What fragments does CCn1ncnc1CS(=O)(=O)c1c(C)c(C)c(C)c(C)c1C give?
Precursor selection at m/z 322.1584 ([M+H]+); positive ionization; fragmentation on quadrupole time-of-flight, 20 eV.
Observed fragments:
{82.040, 0.04} (C3H4N3+)
{96.056, 0.06} (C4H6N3+)
{110.072, 0.97} (C5H8N3+)
{134.109, 0.02} (C10H14+)
{147.117, 0.12} (C11H15+)
{148.125, 0.09} (C11H16+)
{167.089, 0.03} (C10H15S+)
{195.085, 0.10} (C11H15OS+)
{230.165, 0.03}
{258.197, 1.00}
{322.159, 0.52} (C16H24N3O2S+)
